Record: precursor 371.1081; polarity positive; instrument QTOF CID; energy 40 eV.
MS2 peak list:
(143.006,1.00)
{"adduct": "[M+H]+", "formula": "C19H16ClFN4O", "smiles": "CCCc1nc2c3ccccc3n(Cc3ccc(F)cc3Cl)c(=O)n2n1"}
